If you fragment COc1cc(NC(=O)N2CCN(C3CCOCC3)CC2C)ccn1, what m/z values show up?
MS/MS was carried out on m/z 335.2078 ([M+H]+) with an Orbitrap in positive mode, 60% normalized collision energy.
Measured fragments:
43.018 3 C2H3O+
55.054 3 C4H7+
57.070 4 C4H9+
58.065 4 C3H8N+
67.054 9 C5H7+
70.065 4 C4H8N+
84.080 3 C5H10N+
98.083 5 C5H10N2+
101.107 10 C5H13N2+
113.107 13 C6H13N2+
136.026 7 C6H4N2O2+
137.034 19 C6H5N2O2+
151.050 100 C7H7N2O2+
185.165 10 C10H21N2O+
